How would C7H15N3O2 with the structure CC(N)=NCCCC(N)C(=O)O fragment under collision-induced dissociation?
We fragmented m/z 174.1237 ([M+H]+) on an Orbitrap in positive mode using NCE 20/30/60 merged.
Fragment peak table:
> 30 %: 70.0649 [C4H8N+] / 116.0704 [C5H10NO2+]
5–30 %: 42.0338 [C2H4N+] / 59.0602 [C2H7N2+] / 129.1021 [C6H13N2O+] / 174.1240 [C7H16N3O2+]
≤ 5 %: 71.0489 [C4H7O+] / 72.0805 [C4H10N+]
